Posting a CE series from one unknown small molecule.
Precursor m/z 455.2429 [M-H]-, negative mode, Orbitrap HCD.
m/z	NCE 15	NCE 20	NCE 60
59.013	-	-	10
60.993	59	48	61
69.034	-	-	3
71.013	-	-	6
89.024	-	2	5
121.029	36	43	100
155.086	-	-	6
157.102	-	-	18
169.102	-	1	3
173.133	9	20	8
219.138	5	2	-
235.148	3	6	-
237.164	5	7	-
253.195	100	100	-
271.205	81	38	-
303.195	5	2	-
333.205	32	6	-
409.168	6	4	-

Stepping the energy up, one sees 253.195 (C19H25-) lose its lead to 121.029 (C7H5O2-).
formula	C27H36O6
np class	Terpenoids > Diterpenoids
smiles	C1(CCC(C)=CCO)C(=C)C(O)C(OC(=O)c2ccccc2)C2C(C)(C(=O)O)CCCC12C
